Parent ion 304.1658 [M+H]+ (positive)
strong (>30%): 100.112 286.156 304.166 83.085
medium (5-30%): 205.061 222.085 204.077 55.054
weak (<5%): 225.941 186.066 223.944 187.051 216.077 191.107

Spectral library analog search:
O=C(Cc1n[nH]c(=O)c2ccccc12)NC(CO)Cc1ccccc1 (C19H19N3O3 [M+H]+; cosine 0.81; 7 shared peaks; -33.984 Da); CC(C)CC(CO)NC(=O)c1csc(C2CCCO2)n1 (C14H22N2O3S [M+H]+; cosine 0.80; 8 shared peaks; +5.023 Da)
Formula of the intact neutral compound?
C16H21N3O3
Structure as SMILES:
CCC(C)C(CO)NC(=O)c1nn(C)c(=O)c2ccccc12
Which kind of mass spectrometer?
Orbitrap ID-X
CE:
15% (normalized)
